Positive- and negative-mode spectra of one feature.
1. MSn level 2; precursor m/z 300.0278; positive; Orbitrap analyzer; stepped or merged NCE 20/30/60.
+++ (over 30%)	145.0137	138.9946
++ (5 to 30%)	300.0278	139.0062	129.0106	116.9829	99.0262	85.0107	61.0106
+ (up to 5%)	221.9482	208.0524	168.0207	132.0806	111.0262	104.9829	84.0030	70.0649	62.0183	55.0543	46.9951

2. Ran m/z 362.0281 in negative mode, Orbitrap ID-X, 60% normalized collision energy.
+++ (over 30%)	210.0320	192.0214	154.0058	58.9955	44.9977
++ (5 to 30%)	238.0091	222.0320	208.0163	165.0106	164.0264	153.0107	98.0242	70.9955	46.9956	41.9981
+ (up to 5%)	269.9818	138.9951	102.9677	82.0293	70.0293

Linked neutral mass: 317.0311 from 300.0278 as [M+H-H2O]+, 317.0299 from 362.0281 as [M+HCOO]-
Question: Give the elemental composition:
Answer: C13H16ClNO2S2
Question: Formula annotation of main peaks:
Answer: from the [M+HCOO]- precursor, 210.0320 C10H9ClNO2-; 208.0163 C10H7ClNO2-; 192.0214 C10H7ClNO-; 154.0058 C7H5ClNO-; 58.9955 C2H3S-
Question: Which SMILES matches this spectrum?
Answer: O=C(NCC1(O)CSCCSC1)c1cccc(Cl)c1
Question: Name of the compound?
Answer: 3-Chloro-N-[(6-hydroxy-1,4-dithiepan-6-yl)methyl]benzamide
